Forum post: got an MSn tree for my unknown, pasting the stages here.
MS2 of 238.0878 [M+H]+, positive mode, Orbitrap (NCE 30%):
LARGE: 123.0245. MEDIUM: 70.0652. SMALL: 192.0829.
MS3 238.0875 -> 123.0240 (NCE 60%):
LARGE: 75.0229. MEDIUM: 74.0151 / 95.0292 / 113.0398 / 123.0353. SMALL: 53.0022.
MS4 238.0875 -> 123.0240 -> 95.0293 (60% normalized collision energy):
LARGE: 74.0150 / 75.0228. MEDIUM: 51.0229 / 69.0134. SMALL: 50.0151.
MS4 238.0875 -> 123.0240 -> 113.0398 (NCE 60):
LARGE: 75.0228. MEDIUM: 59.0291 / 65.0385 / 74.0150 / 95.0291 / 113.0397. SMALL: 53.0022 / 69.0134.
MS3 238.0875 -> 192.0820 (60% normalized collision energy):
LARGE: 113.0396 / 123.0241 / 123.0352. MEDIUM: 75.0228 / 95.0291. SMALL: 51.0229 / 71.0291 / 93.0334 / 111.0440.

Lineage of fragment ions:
C12H13FNO3+ -(C5H9NO2)-> C7H4FO+ -(CO)-> C6H4F+
C12H13FNO3+ -(CH2O2)-> C11H11FNO+
- Formula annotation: C12H12FNO3
- Enter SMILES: O=C(O)C1CCCN1C(=O)c1ccc(F)cc1
